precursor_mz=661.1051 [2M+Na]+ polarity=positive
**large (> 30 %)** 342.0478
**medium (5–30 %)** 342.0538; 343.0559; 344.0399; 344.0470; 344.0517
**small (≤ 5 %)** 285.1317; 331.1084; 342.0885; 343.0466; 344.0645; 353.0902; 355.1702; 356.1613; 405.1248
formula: C15H11F2N3OS
instrument: Bruker timsTOF Pro 2
collision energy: 20 eV
ccs: 243.8
